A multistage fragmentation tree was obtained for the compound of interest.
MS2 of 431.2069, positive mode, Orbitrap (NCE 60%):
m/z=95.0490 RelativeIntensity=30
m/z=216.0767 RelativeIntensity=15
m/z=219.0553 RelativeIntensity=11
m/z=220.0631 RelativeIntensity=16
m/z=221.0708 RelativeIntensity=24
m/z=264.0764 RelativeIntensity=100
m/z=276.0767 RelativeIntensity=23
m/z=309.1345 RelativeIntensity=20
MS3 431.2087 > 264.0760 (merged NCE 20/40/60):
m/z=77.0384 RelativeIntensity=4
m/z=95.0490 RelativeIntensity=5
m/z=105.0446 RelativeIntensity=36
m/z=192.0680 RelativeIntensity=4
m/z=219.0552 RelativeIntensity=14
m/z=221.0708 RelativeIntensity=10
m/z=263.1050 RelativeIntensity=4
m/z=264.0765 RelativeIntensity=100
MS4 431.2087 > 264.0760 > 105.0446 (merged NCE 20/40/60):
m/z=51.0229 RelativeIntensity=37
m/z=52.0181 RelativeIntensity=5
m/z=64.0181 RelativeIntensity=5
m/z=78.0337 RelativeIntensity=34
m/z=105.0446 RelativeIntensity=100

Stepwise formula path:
C25H27N4O3+ -(C10H17NO)-> C15H10N3O2+
1. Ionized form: [M+H]+
2. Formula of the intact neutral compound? C25H26N4O3
3. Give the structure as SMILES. CCN(CC)c1nc2cc(C(=O)NCc3ccc(C)o3)ccc2c(=O)n1-c1ccccc1
